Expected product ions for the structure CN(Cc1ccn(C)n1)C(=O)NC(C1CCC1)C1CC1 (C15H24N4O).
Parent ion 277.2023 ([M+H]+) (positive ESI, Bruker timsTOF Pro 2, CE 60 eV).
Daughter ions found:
95.0609 -- 100; 83.0612 -- 7; 79.0548 -- 5; 67.0544 -- 5; 81.0700 -- 4; 65.0388 -- 2
Collision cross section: 243.7
